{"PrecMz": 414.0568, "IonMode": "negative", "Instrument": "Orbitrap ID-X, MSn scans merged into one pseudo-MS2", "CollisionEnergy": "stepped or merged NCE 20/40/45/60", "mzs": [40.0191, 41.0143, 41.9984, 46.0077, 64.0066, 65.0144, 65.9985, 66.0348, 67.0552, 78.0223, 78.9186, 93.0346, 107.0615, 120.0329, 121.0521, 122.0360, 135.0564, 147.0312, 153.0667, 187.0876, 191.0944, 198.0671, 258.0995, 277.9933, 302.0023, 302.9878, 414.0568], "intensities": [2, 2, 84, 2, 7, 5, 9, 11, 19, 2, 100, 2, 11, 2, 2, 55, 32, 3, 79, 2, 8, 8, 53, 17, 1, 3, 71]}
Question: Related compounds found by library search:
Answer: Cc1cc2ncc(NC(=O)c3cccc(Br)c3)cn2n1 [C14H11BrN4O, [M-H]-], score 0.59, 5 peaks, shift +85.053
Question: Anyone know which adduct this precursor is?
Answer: [M-H]-
Question: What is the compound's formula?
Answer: C18H18BrN5O2
Question: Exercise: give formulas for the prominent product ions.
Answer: 258.0995 C12H12N5O2-, 135.0564 C7H7N2O-, 122.0360 C5H4N3O-, 78.9186 Br-, 41.9984 CNO-
Question: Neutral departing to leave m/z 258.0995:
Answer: C6H5Br
Question: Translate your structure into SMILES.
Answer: CCCc1cc(=O)nc(-n2nc(C)cc2NC(=O)c2ccccc2Br)[nH]1
